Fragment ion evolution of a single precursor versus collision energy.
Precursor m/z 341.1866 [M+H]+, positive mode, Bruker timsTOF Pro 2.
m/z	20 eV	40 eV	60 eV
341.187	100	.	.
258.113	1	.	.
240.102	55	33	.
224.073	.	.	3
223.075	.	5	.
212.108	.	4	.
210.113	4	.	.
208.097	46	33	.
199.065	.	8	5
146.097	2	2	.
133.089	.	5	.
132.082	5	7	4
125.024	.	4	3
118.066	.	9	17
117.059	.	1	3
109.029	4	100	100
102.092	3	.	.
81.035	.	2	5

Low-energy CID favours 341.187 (C20H25N2O3+), whereas high-energy CID favours 109.029 (C6H5O2+).
Which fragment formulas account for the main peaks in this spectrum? 240.102 C15H14NO2+, 208.097 C11H14NO3+, 118.066 C8H8N+, 109.029 C6H5O2+. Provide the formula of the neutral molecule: C20H24N2O3. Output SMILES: CC1Cc2ccccc2N1Cc1occc1C(=O)N1CCCC(O)C1. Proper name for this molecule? (3S)-1-{2-[(2-methyl-2,3-dihydro-1H-indol-1-yl)methyl]furan-3-carbonyl}piperidin-3-ol.
